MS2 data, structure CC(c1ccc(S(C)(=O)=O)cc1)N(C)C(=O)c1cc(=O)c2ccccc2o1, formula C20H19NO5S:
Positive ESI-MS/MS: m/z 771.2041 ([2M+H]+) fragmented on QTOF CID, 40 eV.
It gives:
strong (>30%): 386.106 [C20H20NO5S+]
medium (5-30%): 204.068
CCS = 257.8
